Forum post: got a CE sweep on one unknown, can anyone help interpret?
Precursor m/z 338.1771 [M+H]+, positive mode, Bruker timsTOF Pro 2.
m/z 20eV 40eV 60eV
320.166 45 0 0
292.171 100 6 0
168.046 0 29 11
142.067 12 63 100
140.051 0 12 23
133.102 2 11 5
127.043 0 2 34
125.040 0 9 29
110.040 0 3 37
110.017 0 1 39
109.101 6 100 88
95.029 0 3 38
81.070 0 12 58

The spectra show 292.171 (C17H23FNO2+) as the strongest signal at low energy, with 142.067 (C7H9FNO+) taking its place at high energy.
FORMULA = C18H24FNO4
SMILES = c1(F)cc(NC(=O)C(C)(CC(=O)O)C2CCCCC2)cc(OC)c1
